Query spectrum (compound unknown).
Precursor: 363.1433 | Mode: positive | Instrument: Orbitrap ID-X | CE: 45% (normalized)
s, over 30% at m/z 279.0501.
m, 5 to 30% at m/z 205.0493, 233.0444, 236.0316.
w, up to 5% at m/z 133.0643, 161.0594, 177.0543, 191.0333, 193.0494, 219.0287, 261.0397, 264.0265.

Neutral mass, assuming [M+H]+: 363.1433 - 1.0073 = 362.1360 Da.
Within 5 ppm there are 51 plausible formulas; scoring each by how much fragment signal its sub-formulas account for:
C17H24F2O4S -0.9 ppm, 100%
C19H22O7 -1.5 ppm, 100%
C20H26O2S2 -3.9 ppm, 85%
Coverage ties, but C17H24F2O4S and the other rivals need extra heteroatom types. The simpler C19H22O7 is right (-1.5 ppm; RDBE 9).
Diagnostic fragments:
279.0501 C13H11O7+, loss of C6H12
264.0265 C12H8O7+, loss of C7H15
236.0316 C11H8O6+, loss of C8H15O
233.0444 C12H9O5+, loss of C7H14O2
205.0493 C11H9O4+, loss of C8H14O3
Explained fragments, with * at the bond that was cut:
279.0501 *OC(=O)c1cc(=O)c(O)c2c(O)c(O)c(OC)cc2c1
264.0265 *OC(=O)c1cc(=O)c(O)c2c(O)c(O)c(O*)cc2c1
233.0444 *c1cc(=O)c(O)c2c(O)c(O)c(OC)cc2c1
205.0493 *c1cc(=O)c(O)c2c(O)c(O)c(*)cc2c1
Output: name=CU-CPT22; formula=C19H22O7; smiles=CCCCCCOC(=O)c1cc(=O)c(O)c2c(O)c(O)c(OC)cc2c1
